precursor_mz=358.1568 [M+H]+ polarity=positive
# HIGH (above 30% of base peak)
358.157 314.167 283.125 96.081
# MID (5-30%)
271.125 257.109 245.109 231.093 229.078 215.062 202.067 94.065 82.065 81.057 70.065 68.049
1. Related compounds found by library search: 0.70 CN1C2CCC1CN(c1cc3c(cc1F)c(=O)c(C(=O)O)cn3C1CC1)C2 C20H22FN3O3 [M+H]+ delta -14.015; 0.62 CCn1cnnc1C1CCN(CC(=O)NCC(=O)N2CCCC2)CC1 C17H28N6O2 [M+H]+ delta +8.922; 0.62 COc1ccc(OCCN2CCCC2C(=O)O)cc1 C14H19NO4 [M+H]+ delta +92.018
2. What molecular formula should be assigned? C19H20FN3O3
3. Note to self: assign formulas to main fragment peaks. 314.167 C18H21FN3O+; 283.125 C17H16FN2O+; 96.081 C6H10N+
4. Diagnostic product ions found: 70.065 = pyrrolinium (proline/pyrrolidine immonium)
5. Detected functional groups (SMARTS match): carboxylic acid, tertiary amine, aniline nitrogen, benzene ring, pyridine, piperazine, pyrrolidine
6. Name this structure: Danofloxacin
7. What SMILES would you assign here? C12CC(CN1C)N(c1cc3c(cc1F)c(=O)c(C(=O)O)cn3C1CC1)C2
8. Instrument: Orbitrap ID-X
9. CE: merged NCE 20/45/60
